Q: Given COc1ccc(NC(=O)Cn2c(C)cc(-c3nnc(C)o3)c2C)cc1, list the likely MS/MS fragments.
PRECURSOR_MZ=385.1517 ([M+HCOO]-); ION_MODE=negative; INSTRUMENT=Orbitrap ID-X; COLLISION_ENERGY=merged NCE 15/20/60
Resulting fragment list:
41.998:6[CNO-] 106.029:2[C6H4NO-] 119.061:2[C7H7N2-] 133.077:3[C8H9N2-] 134.024:57[C7H4NO2-] 159.056:6[C9H7N2O-] 339.146:100[C18H19N4O3-]
